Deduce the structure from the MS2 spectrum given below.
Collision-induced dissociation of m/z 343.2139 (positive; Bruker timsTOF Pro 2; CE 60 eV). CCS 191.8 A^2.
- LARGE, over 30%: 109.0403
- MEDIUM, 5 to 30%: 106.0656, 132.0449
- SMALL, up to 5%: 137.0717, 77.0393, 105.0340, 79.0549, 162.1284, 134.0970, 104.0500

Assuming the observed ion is [M+H]+, M is 343.2139 - 1.0073 = 342.2066 Da.
Filtering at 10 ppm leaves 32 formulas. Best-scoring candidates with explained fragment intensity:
C16H27FN4O3 -0.3 ppm, 93%
C17H31N2O3P -1.8 ppm, 93%
C19H26N4O2 +3.1 ppm, 100%
C16H30N4O2S -6.8 ppm, 93%
C12H23FN10O +7.6 ppm, 100%
Fragment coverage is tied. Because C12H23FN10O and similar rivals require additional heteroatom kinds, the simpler C19H26N4O2 is chosen (+3.1 ppm; RDBE 9).
Reading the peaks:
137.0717 C7H9N2O+, loss of C12H18N2O
132.0449 C8H6NO+, loss of C11H21N3O
109.0403 C5H5N2O+, loss of C14H22N2O
106.0656 C7H8N+, loss of C12H19N3O2
79.0549 C6H7+, loss of C13H20N4O2
77.0393 C6H5+, loss of C13H22N4O2; phenyl
Substructures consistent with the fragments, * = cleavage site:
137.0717 *C(=O)c1cc(C)nn1CC
109.0403 *C(=O)c1cc(C)nn1*
106.0656 *NC(*)c1ccccc1
79.0549 *c1ccccc1
Taken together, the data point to CCN(CC)C(=O)C(NC(=O)c1cc(C)nn1CC)c1ccccc1 (C19H26N4O2).
